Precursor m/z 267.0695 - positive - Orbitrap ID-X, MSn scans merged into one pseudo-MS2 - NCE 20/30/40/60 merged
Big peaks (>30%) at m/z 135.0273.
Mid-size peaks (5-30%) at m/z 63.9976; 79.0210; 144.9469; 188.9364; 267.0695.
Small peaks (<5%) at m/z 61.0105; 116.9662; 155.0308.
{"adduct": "[M+Na]+", "formula": "C8H12N4O5", "fragments": "135.0273 C3H4N4NaO+", "neutral_losses": "C5H8O4 (an anhydropentose) to 135.0273", "groups": "amide, alcohol", "smiles": "NC(=O)c1ncn(C2OC(CO)C(O)C2O)n1", "name": "ribavirin", "main_family": "Trichocomaceae"}
